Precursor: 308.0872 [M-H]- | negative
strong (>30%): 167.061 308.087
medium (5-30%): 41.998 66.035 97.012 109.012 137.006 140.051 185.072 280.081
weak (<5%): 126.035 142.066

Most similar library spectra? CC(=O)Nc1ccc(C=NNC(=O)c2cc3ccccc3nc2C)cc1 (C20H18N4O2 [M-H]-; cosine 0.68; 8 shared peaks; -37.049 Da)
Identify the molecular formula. C17H15N3OS
Label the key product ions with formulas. 185.072 C11H9N2O-; 167.061 C11H7N2-; 142.066 C10H8N-; 140.051 C10H6N-; 109.012 C6H5S-; 97.012 C5H5S-; 66.035 C4H4N-; 41.998 CNO-
Substructure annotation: amide, benzene ring, thiophene
Molecular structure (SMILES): Cc1ccsc1C=NNC(=O)c1ccc(-n2cccc2)cc1
Name: N'-[(3-methyl-2-thienyl)methylene]-4-(1H-pyrrol-1-yl)benzohydrazide
Instrument: Orbitrap ID-X, MSn scans merged into one pseudo-MS2
Energy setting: merged NCE 20/40/45/60
